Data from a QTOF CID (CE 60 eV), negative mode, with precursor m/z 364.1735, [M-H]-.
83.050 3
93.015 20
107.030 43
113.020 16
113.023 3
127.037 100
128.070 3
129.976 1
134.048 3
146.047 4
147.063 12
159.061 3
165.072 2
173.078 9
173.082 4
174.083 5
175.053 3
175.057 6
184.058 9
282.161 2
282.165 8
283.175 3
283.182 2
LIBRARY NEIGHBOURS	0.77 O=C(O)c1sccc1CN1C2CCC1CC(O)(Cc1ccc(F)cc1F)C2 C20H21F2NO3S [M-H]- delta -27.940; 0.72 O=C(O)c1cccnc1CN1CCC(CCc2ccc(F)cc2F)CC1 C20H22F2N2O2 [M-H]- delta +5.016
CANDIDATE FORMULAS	C20H25F2NO3 (+1.4 ppm), C14H27N3O8 (+2.6 ppm), C11H27N9OS2 (+7.6 ppm), C26H23NO (+7.7 ppm), C18H24F5NO (+8.1 ppm); 42 CHNOPSFCl formulas within 10 ppm
FORMULA	C20H25F2NO3
FRAGMENTS	282.165 C19H21FN-; 173.082 C11H11NO-; 128.070 C6H10NO2-; 113.020 C6H3F2-; 107.030 C7H4F-; 93.015 C6H2F-; 83.050 C5H7O-
SMILES	O=C(O)CC1(CN2C3CCC2CC(O)(Cc2ccc(F)cc2F)C3)CC1
NAME	2-[1-({3-[(2,4-difluorophenyl)methyl]-3-hydroxy-8-azabicyclo[3.2.1]octan-8-yl}methyl)cyclopropyl]acetic acid
